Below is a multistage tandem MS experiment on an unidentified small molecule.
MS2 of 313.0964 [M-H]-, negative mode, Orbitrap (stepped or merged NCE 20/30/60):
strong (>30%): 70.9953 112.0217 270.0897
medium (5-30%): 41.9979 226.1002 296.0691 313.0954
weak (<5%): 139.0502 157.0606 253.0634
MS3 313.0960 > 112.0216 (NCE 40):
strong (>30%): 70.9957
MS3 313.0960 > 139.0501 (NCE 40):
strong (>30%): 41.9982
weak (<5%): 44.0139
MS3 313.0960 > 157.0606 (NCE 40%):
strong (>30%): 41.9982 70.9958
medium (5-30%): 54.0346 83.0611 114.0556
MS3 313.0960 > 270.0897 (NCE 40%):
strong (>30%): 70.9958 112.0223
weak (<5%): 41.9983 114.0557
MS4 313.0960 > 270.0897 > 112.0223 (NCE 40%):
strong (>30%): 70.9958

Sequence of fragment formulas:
C12H17N4O4S- -(CHNO)-> C11H16N3O3S- -(C6H10N2O3)-> C5H6NS-
1. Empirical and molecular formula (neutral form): C12H18N4O4S
2. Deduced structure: Cc1nc(C)c(C(=O)NC(CCCNC(N)=O)C(=O)O)s1
